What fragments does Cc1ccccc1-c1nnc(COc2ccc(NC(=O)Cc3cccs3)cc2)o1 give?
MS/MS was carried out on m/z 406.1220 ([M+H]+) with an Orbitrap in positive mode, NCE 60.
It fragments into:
+++ [> 30 %]:
119.049 [C8H7O+]
++ [5–30 %]:
91.054 [C7H7+], 97.010 [C5H5S+], 98.018 [C5H6S+], 108.044 [C6H6NO+], 109.052 [C6H7NO+], 115.054, 174.079 [C10H10N2O+]
